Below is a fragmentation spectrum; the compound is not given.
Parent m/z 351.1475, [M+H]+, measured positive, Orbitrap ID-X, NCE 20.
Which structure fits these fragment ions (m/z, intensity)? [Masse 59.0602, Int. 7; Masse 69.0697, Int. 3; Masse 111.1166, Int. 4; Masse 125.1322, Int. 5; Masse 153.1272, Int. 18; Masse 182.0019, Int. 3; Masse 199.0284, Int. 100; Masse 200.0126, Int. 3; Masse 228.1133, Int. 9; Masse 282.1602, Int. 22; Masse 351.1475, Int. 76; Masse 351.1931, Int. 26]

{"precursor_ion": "C16H23N4O3S+", "fragments": "199.0284 C6H7N4O2S+; 153.1272 C10H17O+; 125.1322 C9H17+; 111.1166 C8H15+; 69.0697 C5H9+", "formula": "C16H22N4O3S", "groups": "amide, sulfonamide, benzene ring", "smiles": "CC1(C)CCCCC1CC(=O)NS(=O)(=O)c1ccc2n[nH]nc2c1"}
